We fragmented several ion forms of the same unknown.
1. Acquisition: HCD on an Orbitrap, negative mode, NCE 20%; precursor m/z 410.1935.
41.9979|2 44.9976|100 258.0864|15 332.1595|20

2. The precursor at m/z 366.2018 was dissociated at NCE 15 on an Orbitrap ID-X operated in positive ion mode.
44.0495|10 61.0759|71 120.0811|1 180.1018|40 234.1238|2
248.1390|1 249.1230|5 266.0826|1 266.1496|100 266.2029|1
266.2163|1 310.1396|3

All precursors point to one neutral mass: 365.1953 from 410.1935 as [M+HCOO]-; 365.1945 from 366.2018 as [M+H]+.
What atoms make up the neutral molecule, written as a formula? C18H27N3O5. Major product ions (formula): from the [M+HCOO]- precursor, 44.9976 CHO2-. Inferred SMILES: COC(=O)C(Cc1ccccc1)NC(=O)NCCNC(=O)OC(C)(C)C.
